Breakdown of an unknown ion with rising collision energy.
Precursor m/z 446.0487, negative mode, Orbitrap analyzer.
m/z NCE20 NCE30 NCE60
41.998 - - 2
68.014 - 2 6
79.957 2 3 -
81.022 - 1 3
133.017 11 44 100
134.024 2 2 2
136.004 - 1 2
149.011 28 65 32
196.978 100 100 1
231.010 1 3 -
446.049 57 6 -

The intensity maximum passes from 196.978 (C7H3NO4S-) at low energy to 133.017 (C7H3NO2-) at high energy.
- Identify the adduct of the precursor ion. [M-H]-
- Fragment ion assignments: 196.978 C7H3NO4S-, 133.017 C7H3NO2-
- Molecular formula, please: C19H17N3O6S2
- Connectivity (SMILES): COc1ccc(CN(c2nccs2)S(=O)(=O)c2ccc3[nH]c(=O)oc3c2)c(OC)c1
